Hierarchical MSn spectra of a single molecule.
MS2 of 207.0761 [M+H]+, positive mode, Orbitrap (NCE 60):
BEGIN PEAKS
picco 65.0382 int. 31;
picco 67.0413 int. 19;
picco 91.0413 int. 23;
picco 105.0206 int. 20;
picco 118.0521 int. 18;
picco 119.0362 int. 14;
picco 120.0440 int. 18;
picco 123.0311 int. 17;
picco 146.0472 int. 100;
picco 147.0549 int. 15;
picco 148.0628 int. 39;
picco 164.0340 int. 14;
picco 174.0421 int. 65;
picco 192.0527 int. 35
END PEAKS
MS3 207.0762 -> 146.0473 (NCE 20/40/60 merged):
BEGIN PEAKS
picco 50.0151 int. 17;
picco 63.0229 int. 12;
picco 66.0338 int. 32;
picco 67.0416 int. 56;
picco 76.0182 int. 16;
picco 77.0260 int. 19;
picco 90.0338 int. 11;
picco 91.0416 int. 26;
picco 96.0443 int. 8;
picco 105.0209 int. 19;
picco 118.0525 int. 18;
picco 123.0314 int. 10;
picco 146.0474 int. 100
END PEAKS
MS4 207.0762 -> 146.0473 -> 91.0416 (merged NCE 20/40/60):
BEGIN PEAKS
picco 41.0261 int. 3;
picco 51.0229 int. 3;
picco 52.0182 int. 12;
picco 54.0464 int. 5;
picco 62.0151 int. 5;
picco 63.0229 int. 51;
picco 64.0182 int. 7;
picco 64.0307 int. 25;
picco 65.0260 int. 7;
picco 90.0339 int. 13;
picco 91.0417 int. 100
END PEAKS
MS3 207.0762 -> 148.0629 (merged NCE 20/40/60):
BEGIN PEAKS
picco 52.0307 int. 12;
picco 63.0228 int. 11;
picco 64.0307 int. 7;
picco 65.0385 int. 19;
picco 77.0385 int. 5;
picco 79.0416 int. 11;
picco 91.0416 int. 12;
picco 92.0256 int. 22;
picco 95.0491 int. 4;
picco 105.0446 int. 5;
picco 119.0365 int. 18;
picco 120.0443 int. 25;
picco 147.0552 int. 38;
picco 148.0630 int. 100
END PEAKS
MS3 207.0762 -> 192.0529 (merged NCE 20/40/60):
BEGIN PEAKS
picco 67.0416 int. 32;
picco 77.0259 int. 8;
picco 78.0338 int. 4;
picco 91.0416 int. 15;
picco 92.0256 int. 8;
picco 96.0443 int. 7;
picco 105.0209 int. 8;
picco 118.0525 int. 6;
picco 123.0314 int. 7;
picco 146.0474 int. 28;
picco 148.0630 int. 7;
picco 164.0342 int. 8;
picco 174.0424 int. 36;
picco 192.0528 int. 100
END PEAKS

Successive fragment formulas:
C10H11N2O3+ -(C2H5O2)-> C8H6N2O+ -(C2HNO)-> C6H5N+
C10H11N2O3+ -(C2H3O2)-> C8H8N2O+
C10H11N2O3+ -(CH3)-> C9H8N2O3+
formula	C10H10N2O3
smiles	c1cc(C(=O)O)c2oc(N(C)C)nc2c1
name	2-(Dimethylamino)-1,3-benzoxazole-7-carboxylic acid
